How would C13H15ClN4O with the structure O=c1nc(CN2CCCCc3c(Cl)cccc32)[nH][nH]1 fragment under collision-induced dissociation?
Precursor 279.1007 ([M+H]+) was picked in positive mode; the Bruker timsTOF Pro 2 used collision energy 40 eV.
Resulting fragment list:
mzs: [131.0729,140.0268,152.0267,153.0341,166.0423,180.0579,181.0657,194.0737]
intensities: [10,9,25,24,100,37,55,23]
Collision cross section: 160.9
